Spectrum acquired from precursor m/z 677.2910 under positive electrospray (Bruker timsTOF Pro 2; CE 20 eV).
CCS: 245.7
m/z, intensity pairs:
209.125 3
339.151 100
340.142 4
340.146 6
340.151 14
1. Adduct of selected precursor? [2M+H]+
2. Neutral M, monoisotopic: 338.1413
3. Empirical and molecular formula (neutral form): C15H22N4O3S
